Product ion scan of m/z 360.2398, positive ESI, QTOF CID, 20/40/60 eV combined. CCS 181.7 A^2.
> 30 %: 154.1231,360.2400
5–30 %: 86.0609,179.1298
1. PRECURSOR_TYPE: [M+H]+
2. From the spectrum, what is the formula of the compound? C19H29N5O2
3. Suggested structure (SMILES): O=C(C1COCCN1CC1CCC1)N1CCC(Nc2cccnn2)CC1
